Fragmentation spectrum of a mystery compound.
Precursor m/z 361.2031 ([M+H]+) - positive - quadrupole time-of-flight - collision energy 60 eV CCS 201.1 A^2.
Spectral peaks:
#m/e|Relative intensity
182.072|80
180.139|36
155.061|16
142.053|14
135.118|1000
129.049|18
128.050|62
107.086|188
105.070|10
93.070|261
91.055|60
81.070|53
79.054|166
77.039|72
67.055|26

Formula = C22H24N4O
Smiles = N#Cc1cccc(-c2c[nH]c(CNC(=O)C34CC5CC(CC(C5)C3)C4)n2)c1
